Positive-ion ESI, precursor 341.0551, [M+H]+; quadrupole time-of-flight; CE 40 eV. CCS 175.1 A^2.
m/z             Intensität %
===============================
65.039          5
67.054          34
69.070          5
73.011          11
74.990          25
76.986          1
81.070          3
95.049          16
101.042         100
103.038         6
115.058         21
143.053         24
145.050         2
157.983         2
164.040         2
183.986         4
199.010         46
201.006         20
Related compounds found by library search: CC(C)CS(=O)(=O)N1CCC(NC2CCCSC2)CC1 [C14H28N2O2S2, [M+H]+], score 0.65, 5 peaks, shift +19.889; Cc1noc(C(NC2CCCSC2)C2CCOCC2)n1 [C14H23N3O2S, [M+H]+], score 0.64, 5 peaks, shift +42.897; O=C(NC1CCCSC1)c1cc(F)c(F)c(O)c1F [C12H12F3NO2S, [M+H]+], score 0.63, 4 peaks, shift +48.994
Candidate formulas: C15H17ClN2OS2 (+2.2 ppm), C11H17ClN2O6S (-5.2 ppm), C8H14ClFN8S2 (+6.7 ppm), C19H13ClO4 (-7.1 ppm), C14H14FN2O3PS (+9.2 ppm); 128 CHNOPSFCl formulas within 10 ppm
Formula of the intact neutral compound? C15H17ClN2OS2
Going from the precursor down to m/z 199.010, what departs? C7H10OS
functional_groups: amide, thioether, benzene ring, thiazole, aryl chloride
Q: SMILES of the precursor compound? CSCC1(CC(=O)N(C)c2nc3cc(Cl)ccc3s2)CC1
